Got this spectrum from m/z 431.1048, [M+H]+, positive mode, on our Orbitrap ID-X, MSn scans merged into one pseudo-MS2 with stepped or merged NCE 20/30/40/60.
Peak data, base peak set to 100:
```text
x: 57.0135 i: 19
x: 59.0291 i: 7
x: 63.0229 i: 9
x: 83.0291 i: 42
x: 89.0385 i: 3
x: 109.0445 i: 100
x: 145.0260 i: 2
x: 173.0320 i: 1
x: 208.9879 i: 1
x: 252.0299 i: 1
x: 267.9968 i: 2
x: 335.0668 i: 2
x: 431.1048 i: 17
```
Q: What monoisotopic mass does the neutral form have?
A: 430.0974
Q: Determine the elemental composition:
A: C19H18F4N2O3S
Q: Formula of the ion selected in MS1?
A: C19H19F4N2O3S+
Q: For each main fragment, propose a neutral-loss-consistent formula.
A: 109.0445 C7H6F+, 63.0229 C5H3+
Q: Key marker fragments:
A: 109.0445 = fluorobenzyl
Q: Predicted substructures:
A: lactam; sulfonamide; benzene ring; trifluoromethyl; aryl fluoride
Q: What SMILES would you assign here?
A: c1ccc(C(F)(F)F)cc1S(=O)(=O)NCC1CC(=O)N(Cc2ccc(F)cc2)C1
